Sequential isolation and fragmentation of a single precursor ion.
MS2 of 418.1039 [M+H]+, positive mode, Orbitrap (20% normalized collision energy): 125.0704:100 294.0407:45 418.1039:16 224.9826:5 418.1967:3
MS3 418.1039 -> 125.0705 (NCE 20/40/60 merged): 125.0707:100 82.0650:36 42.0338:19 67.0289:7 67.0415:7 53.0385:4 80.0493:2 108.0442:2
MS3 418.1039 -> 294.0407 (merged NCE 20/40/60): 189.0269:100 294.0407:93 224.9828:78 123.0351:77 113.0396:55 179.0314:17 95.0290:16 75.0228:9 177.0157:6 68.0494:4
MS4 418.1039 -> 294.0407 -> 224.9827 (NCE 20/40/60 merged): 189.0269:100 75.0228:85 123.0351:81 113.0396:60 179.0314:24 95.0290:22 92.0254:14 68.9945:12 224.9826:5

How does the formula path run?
C17H19F3N3O4S+ -(C11H10F3NO3S)-> C6H9N2O+
C17H19F3N3O4S+ -(C6H8N2O)-> C11H11F3NO3S+ -(C4H7N)-> C7H4F3O3S+
Formula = C17H18F3N3O4S
Smiles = Cc1cc(C)nc(OC2CCN(S(=O)(=O)c3ccc(OC(F)(F)F)cc3)C2)n1
